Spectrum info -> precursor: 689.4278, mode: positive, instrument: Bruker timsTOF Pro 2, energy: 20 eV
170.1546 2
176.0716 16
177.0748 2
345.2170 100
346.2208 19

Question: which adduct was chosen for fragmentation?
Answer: [2M+H]+
Question: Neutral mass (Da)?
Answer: 344.2100
Question: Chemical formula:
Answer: C20H28N2O3
Question: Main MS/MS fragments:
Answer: 345.2170 C20H29N2O3+; 176.0716 C10H10NO2+
Question: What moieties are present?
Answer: amide, lactam, benzene ring
Question: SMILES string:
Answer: CC(NC(=O)CC1CCC(C)(C)CC1)c1ccc2c(c1)NC(=O)CO2
